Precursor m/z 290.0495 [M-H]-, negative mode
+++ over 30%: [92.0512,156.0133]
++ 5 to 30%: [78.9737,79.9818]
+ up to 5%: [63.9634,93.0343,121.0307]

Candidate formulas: C14H13NO4S (+0.9 ppm), C15H9N5S (-3.7 ppm), C8H14N5O3PS (+4.4 ppm), C7H18NO7PS (+9.0 ppm); 46 CHNOPSFCl formulas within 10 ppm
Formula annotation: C14H13NO4S
Fragmentation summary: 156.0133 C6H6NO2S-; 93.0343 C6H5O-; 79.9818 H2NO2S-; 78.9737 HNO2S-; 63.9634 O2S-
Predicted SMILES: C(=O)(O)c1ccc(CNS(=O)(=O)c2ccccc2)cc1
Instrument: Bruker timsTOF Pro 2
Which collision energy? 60 eV
CCS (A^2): 166.0
